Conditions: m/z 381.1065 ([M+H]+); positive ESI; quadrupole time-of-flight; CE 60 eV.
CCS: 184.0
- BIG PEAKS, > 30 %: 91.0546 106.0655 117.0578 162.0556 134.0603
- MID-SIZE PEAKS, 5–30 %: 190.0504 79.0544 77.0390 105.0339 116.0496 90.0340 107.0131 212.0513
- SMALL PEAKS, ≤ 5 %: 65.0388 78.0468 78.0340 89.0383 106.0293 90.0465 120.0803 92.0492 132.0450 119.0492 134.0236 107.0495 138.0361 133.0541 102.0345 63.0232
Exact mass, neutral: 380.0984
Ion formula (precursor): C18H16F3N2O4+
Which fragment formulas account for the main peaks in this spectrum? 134.0603 C8H8NO+; 117.0578 C8H7N+; 116.0496 C8H6N+; 106.0655 C7H8N+; 105.0339 C7H5O+; 90.0340 C6H4N+; 79.0544 C6H7+; 77.0390 C6H5+
Formula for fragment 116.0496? C8H6N+
For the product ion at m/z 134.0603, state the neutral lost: C10H8F3NO3
Any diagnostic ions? 105.0339 = benzoyl, 77.0390 = phenyl
What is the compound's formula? C18H15F3N2O4
From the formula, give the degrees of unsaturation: 11
What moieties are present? amide; carbamate; benzene ring; aryl fluoride
Translate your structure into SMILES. c1(C(=O)Nc2ccc(F)cc2OCC(F)F)cccc(N2CCOC2=O)c1
